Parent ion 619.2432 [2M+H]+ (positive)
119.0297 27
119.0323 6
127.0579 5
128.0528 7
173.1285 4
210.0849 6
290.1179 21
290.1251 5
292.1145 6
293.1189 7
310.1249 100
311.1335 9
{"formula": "C16H17F2NO3", "fragments": "310.1249 C16H18F2NO3+; 292.1145 C16H16F2NO2+", "smiles": "O=C(O)C1CN(C(=O)C2(C(F)F)CC2)CC1c1ccccc1", "instrument": "Bruker timsTOF Pro 2", "collision_energy": "stepped 20/40/60 eV", "ccs": "247.2"}
